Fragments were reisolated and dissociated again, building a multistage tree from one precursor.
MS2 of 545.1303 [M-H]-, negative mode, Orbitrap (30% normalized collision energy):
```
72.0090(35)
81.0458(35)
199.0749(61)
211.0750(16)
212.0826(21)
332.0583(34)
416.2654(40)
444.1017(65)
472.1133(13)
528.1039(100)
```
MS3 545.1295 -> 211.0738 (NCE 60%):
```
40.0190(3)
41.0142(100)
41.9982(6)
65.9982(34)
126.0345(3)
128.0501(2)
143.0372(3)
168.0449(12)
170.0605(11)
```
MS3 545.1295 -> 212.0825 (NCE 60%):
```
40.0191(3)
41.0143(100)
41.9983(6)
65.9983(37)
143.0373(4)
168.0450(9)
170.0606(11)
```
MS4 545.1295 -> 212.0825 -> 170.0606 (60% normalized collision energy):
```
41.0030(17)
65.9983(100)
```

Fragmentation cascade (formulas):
C25H21ClF3N6O3- -(C13H11ClF3N3O2)-> C12H10N3O- -(CH2N2)-> C11H8NO-
1. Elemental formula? C25H22ClF3N6O3
2. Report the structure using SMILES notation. Cc1ccn(-c2cc(Cl)ccc2C(Oc2cc(-c3ccc(CC(N)C(=O)O)cc3)nc(N)n2)C(F)(F)F)n1
3. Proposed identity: Telotristat
